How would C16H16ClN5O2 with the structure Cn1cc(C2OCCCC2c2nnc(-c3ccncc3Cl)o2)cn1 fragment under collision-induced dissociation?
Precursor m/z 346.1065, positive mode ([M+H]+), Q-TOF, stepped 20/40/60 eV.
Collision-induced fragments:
95.062	23
109.041	7
147.093	9
175.087	6
236.059	6
264.054	27
328.097	36
346.107	100
